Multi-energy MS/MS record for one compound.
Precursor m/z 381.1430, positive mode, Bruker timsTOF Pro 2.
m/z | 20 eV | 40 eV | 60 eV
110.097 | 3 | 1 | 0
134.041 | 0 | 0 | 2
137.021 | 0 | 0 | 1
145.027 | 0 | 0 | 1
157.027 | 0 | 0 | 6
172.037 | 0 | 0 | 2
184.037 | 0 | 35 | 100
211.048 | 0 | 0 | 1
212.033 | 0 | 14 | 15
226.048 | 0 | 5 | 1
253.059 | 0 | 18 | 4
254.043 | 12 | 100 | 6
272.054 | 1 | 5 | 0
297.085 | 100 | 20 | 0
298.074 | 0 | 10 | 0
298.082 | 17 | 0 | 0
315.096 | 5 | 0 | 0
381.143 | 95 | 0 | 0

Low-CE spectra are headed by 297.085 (C14H12F3N2O2+); high-CE spectra are headed by 184.037 (C9H5F3N+).
ADDUCT	[M+H]+
FRAGMENTS	297.085 C14H12F3N2O2+; 254.043 C12H7F3NO2+; 253.059 C12H8F3N2O+; 212.033 C10H5F3NO+; 184.037 C9H5F3N+
FORMULA	C19H19F3N2O3
SMILES	Cc1oc(-c2cccc(C(F)(F)F)c2)nc1C(=O)N1CCOC2(CCC2)C1
